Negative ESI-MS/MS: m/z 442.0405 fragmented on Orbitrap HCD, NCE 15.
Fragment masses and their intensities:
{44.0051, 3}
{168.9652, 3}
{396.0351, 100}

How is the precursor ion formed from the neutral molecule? [M+HCOO]-. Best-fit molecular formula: C19H16BrN3O2. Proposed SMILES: Cn1nc(-c2ccc(NC(=O)Cc3ccc(Br)cc3)cc2)ccc1=O.
